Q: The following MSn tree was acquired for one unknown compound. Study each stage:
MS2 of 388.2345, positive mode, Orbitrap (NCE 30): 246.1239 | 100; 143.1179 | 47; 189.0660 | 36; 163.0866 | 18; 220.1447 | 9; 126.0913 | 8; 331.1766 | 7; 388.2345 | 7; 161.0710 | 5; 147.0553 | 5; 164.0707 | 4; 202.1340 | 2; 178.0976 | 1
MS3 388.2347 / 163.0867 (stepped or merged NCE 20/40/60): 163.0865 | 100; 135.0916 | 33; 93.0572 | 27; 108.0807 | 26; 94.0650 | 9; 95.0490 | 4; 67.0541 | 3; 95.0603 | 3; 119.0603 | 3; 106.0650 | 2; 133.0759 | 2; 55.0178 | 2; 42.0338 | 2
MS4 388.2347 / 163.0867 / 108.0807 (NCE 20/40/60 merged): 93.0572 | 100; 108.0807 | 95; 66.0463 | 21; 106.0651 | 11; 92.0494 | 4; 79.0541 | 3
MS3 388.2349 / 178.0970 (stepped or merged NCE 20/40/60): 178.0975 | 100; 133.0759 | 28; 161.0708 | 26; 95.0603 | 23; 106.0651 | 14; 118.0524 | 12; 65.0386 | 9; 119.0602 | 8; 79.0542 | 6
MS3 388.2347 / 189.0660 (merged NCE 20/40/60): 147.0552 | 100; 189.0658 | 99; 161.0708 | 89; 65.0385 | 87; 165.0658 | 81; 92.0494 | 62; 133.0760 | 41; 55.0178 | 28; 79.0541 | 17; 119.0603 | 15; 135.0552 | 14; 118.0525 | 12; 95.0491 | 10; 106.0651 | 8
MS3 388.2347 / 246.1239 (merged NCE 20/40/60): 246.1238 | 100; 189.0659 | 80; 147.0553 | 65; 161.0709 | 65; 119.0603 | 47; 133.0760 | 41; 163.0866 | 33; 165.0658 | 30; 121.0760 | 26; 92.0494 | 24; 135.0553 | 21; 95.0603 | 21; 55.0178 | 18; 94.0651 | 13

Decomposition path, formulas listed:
C20H30N5O3+, minus C11H19N3O2 gives C9H11N2O+, minus C2HNO gives C7H10N+
C20H30N5O3+, minus C11H18N2O2 gives C9H12N3O+
C20H30N5O3+, minus C10H21N3O gives C10H9N2O2+
C20H30N5O3+, minus C7H14N2O gives C13H16N3O2+
Adduct: [M+H]+
Formula: C20H29N5O3
Smiles: Cn1cncc1C1C(C(=O)N2CCCC(CC(N)=O)C2)CCC(=O)N1C1CC1
